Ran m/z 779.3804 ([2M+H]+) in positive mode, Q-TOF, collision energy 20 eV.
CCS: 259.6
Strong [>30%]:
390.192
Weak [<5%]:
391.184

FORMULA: C22H23N5O2
PRECURSOR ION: C44H47N10O4+
FRAGMENTS: 390.192 C22H24N5O2+
SMILES: Cc1ccc(N2CCCC(NC(=O)c3ccccc3Cn3cncn3)C2=O)cc1
